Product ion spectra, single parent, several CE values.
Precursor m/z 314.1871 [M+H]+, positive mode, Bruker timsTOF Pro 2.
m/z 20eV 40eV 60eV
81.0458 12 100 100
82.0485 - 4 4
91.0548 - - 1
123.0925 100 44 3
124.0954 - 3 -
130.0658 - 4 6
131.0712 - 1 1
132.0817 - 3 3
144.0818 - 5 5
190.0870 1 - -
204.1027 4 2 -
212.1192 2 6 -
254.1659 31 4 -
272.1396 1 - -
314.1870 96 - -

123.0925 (C7H11N2+) rules the low-energy spectrum, and 81.0458 (C4H5N2+) rules the high-energy one.
FRAGMENTS	254.1659 C16H20N3+; 123.0925 C7H11N2+; 81.0458 C4H5N2+
FORMULA	C18H23N3O2
SMILES	COC(=O)C1CCN(Cc2ccn(C(C)C)n2)c2ccccc21
